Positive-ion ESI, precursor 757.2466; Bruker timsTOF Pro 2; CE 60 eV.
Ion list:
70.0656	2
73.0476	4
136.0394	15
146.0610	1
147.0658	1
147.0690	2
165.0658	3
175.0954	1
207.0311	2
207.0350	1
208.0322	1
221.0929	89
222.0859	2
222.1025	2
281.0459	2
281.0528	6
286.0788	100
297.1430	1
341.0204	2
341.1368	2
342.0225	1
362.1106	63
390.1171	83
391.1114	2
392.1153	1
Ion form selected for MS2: [2M+Na]+. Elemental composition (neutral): C18H17N5O4. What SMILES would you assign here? CN(Cc1cccc([N+](=O)[O-])c1)C(=O)CCn1nnc2ccccc2c1=O.
